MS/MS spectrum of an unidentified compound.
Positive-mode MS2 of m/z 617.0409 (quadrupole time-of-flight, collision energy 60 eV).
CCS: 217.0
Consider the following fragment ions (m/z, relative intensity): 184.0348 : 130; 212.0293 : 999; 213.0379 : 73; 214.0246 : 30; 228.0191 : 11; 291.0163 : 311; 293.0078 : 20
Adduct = [2M+H]+
Formula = C14H12O4S2
Smiles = c1cc(Sc2ccccc2C(=O)O)ccc1S(C)(=O)=O
